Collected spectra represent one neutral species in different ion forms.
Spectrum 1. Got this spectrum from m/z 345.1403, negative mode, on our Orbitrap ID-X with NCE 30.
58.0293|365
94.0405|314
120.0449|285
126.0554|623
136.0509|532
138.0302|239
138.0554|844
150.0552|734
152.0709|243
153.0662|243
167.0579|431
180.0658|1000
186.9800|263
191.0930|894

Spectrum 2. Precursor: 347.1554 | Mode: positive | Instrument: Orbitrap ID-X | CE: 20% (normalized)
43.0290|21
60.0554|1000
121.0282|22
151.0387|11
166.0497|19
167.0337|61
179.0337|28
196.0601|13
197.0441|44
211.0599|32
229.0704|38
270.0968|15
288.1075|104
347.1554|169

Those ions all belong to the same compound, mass 346.1476 from 345.1403 as [M-H]-; 346.1481 from 347.1554 as [M+H]+.
Question: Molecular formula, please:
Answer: C13H22N4O7
Question: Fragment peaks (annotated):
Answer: from the [M-H]- precursor, 180.0658 C9H10NO3-; 150.0552 C8H8NO2-; 138.0554 C7H8NO2-; 136.0509 C6H6N3O-; 126.0554 C6H8NO2-
Question: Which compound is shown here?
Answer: Laninamivir
Question: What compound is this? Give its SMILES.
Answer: COC(C(O)CO)C1OC(C(=O)O)=CC(N=C(N)N)C1NC(C)=O
